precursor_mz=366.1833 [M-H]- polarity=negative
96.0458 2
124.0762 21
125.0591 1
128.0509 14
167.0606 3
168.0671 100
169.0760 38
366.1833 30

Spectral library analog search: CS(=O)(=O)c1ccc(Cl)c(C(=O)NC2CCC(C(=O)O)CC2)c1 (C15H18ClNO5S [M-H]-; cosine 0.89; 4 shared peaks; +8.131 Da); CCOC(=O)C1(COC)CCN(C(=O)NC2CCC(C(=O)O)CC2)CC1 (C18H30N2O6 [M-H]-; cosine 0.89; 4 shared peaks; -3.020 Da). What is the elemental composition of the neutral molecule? C21H25N3O3. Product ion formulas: 169.0760 C11H9N2-; 168.0671 C8H10NO3-; 124.0762 C7H10NO-. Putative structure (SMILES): c1cccc2nc(N3CCCC3)c(C(=O)NC3CCC(C(=O)O)CC3)cc12. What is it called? 4-[2-(pyrrolidin-1-yl)quinoline-3-amido]cyclohexane-1-carboxylic acid. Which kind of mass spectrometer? Bruker timsTOF Pro 2. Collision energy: 40 eV. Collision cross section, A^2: 194.1.
